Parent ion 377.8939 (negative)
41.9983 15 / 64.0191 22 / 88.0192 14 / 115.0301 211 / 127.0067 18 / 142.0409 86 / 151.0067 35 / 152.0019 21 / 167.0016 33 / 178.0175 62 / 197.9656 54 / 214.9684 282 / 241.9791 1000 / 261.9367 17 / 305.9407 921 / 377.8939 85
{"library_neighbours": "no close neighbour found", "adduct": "[M-H]-", "formula": "C8H8Cl3N3O4S2", "class": "Thiadiazines / Benzothiadiazines", "smiles": "NS(=O)(=O)c1cc2c(cc1Cl)NC(C(Cl)Cl)NS2(=O)=O", "instrument": "Orbitrap ID-X, MSn scans merged into one pseudo-MS2", "collision_energy": "merged NCE 15/20/40/60"}
